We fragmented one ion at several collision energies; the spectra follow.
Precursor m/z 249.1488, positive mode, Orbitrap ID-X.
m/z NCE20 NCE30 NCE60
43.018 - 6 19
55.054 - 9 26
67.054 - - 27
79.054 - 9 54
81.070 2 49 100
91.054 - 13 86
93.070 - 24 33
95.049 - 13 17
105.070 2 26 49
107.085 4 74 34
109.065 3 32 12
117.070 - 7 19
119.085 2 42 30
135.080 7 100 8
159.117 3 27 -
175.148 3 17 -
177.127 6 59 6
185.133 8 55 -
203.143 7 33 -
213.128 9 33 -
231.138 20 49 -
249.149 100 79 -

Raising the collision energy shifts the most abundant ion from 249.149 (C15H21O3+) to 81.070 (C6H9+).
adduct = [M+H]+
formula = C15H20O3
smiles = C=C(C(=O)O)C1CCC(C)C2CC(=O)C(C)=C2C1
name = Rupestonic acid
